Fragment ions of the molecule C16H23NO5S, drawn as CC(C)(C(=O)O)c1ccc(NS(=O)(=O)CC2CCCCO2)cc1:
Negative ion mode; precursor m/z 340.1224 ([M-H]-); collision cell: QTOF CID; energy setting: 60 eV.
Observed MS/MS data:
>30% | 91.042,92.050 [C6H6N-],132.082 [C9H10N-]
5-30% | 131.074 [C9H9N-],177.079,155.004 [C6H5NO2S-],85.029 [C4H5O2-],86.037 [C4H6O2-]
CCS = 184.9
